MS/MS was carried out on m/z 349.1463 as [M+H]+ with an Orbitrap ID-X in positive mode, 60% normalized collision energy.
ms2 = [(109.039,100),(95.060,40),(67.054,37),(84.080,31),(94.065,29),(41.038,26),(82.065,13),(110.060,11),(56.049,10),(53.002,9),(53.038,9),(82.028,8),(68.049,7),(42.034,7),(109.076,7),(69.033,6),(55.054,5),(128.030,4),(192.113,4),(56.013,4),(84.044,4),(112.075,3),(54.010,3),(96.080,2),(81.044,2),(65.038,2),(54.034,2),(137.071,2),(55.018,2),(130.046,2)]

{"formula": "C17H18F2N4O2", "smiles": "O=C(Nc1cc(F)ccc1F)N1CCCC(c2nc(C3CC3)no2)C1"}
